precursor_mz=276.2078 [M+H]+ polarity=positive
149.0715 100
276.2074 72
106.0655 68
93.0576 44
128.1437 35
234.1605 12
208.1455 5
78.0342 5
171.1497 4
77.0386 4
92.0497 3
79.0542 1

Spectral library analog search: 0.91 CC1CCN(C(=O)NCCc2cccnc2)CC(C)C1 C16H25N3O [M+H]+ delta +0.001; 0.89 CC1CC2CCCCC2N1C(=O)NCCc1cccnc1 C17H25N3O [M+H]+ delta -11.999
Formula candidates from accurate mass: C16H25N3O (+2.8 ppm), C15H30ClNO (-3.9 ppm), C13H29N3OS (-9.5 ppm); 6 CHNOPSFCl formulas within 10 ppm
Best-fit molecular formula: C16H25N3O
Parent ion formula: C16H26N3O+
Proposed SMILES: C1CCC1CN(C(=O)NCCc1cccnc1)C(C)C
Instrument: Bruker timsTOF Pro 2
CE: 20/40/60 eV combined
Collision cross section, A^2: 170.4
